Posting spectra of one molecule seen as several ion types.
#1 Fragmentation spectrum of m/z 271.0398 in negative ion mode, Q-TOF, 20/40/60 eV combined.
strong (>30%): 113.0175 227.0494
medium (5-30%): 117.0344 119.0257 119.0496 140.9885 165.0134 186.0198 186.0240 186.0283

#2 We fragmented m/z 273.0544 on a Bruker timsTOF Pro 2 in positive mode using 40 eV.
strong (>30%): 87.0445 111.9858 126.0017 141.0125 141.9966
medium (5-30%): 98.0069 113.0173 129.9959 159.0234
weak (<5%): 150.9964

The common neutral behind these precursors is 272.0471 from 271.0398 as [M-H]-; 272.0471 from 273.0544 as [M+H]+.
Which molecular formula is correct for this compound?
C10H12N2O5S
Fragment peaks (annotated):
from the [M-H]- precursor, 227.0494 C9H11N2O3S-; 165.0134 C7H5N2OS-; 113.0175 C4H5N2S-
In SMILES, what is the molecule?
C1COC(C(=O)NCc2nc(C(=O)O)cs2)CO1
Which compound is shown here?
2-{[(1,4-dioxan-2-yl)formamido]methyl}-1,3-thiazole-4-carboxylic acid
